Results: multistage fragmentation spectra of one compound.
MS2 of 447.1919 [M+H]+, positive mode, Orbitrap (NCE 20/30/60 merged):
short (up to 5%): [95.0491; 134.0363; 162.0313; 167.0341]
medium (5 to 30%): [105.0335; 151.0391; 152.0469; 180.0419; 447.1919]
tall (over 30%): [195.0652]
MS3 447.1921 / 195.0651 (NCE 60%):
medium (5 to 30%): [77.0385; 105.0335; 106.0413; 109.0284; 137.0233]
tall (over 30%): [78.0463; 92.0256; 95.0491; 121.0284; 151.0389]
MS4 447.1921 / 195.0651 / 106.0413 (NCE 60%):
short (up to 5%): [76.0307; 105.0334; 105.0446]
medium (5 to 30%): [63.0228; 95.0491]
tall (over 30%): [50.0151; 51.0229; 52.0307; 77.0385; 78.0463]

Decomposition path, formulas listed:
C26H27N2O5+, minus C16H16N2O gives C10H11O4+, minus C3H5O3 gives C7H6O+
formula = C26H26N2O5
smiles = COc1ccc(C(=O)Nc2ccc3c(c2)CN(C(=O)c2ccccc2)CC3)c(OC)c1OC
